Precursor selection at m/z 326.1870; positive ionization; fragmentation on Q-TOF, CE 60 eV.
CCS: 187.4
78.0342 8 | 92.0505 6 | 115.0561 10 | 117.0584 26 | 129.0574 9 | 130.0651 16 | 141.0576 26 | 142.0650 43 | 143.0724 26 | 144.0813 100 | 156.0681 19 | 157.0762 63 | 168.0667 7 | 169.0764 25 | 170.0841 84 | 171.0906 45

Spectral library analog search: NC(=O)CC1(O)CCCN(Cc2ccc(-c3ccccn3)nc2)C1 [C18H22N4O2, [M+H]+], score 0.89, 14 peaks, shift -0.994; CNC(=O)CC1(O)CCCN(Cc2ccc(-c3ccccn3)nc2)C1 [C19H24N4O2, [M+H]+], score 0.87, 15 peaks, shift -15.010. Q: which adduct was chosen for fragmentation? [M+H]+. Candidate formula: C19H23N3O2. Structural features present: carboxylic acid, tertiary amine, pyridine, piperidine. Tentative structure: O=C(O)CCC1CCN(Cc2ccc(-c3ccccn3)nc2)CC1.
